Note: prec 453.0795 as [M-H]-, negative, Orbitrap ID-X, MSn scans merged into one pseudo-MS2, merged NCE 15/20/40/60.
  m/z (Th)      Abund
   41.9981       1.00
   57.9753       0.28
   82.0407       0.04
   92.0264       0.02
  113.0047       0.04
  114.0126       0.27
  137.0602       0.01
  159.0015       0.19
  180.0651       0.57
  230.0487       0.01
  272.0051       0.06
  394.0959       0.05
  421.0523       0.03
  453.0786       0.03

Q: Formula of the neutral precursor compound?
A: C20H18N6O3S2
Q: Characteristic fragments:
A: 41.9981 = cyanate
Q: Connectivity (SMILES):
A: COc1cccc(OC)c1C(=O)NC(=S)Nc1cccc(-c2nn3c(C)nnc3s2)c1
